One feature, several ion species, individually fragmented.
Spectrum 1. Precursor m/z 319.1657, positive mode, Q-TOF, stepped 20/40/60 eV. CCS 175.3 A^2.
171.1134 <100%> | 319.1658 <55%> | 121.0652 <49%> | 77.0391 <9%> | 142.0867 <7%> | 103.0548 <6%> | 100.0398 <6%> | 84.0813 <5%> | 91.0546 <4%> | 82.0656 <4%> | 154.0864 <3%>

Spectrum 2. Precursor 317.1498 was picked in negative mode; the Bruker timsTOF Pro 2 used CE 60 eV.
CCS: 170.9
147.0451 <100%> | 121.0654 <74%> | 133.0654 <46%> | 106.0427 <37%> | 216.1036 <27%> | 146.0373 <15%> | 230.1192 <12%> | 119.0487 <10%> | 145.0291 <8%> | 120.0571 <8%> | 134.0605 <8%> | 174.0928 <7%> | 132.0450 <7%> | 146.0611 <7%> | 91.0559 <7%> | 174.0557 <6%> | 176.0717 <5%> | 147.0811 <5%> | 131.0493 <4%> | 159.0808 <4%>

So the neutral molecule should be 318.1584 from 319.1657 as [M+H]+; 318.1571 from 317.1498 as [M-H]-.
formula: C17H22N2O4
fragments: from the [M+H]+ precursor, 171.1134 C8H15N2O2+, 142.0867 C7H12NO2+, 121.0652 C8H9O+, 103.0548 C8H7+, 77.0391 C6H5+
smiles: Cc1ccc(CC(=O)N2CCC(CN3CCOC3=O)C2)cc1O
